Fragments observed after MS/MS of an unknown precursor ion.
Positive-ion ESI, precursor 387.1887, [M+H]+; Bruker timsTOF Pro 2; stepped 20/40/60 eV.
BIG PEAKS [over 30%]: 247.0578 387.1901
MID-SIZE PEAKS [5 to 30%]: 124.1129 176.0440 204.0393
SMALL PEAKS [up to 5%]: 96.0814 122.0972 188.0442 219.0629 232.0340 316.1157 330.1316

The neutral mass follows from [M+H]+ as 387.1887 - 1.0073 = 386.1814 Da.
Formula: C22H24F2N2O2, +2.2 ppm, RDBE 11 (one of 86 candidates at 10 ppm).
Key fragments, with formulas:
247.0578 C14H9F2O2+, loss of C8H16N2
232.0340 C13H6F2O2+, loss of C9H19N2
219.0629 C13H9F2O+, loss of C9H16N2O
204.0393 C12H6F2O+, loss of C10H19N2O
188.0442 C12H6F2+, loss of C10H19N2O2
176.0440 C11H6F2+, loss of C11H19N2O2
124.1129 C8H14N+, loss of C14H11F2NO2
ID: c1c(OC)ccc(-c2ccc(C(=O)NC3CCN(C4CC4)CC3)c(F)c2)c1F  FORMULA: C22H24F2N2O2
Isomers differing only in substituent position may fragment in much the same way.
